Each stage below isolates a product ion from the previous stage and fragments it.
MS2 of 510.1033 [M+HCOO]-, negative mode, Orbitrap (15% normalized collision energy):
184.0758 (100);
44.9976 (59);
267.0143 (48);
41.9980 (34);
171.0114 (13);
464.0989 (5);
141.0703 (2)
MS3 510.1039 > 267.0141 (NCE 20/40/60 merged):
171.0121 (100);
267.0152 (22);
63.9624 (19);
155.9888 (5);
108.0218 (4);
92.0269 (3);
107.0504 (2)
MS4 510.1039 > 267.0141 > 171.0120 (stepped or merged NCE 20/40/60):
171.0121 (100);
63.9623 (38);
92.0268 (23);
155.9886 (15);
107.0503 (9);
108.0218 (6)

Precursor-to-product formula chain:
C26H24NO6S2- -(C14H13NO3)-> C12H11O3S2- -(C5H4S)-> C7H7O3S-
Write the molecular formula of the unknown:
C25H23NO4S2
Inferred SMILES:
COc1ccc(S(=O)(=O)C(CNC(=O)Cc2cccc3ccccc23)c2cccs2)cc1
